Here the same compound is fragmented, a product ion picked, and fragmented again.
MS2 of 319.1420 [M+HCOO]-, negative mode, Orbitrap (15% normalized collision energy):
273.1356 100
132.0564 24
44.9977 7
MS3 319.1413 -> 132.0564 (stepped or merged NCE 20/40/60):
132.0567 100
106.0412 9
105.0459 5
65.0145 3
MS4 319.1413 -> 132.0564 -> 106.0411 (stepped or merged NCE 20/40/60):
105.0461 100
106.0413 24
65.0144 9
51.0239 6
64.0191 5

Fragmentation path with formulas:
C15H19N4O4- -(C8H13NO4)-> C7H6N3- -(C2H2)-> C5H4N3-
Molecular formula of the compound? C14H18N4O2. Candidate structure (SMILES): CC1(NC(=O)Nc2ccn3ccnc3c2)CCCOC1.
